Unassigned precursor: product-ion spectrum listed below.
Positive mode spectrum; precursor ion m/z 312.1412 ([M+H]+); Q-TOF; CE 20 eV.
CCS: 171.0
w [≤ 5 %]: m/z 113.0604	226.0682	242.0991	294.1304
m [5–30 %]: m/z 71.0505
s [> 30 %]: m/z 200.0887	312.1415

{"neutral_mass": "311.1333", "precursor_ion": "C16H20F2NO3+", "fragments": "226.0682 C11H10F2NO2+, 200.0887 C10H12F2NO+, 71.0505 C4H7O+", "formula": "C16H19F2NO3", "rdbe": "7", "groups": "amide; benzene ring", "smiles": "O=C(CC1CCCO1)N1CCCc2cc(OC(F)F)ccc21"}
